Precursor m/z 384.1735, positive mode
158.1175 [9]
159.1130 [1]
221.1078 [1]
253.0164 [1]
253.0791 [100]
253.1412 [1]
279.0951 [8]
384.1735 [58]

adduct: [M+H]+
formula: C21H25N3O2S
fragments: 279.0951 C17H15N2S+, 253.0791 C15H13N2S+, 158.1175 C8H16NO2+
class: Organoheterocyclic compounds > Benzothiazepines > Dibenzothiazepines
smiles: C(COCCO)N1CCN(C2=Nc3ccccc3Sc3ccccc32)CC1
name: quetiapine
instrument: Orbitrap ID-X
collision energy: 20% (normalized)
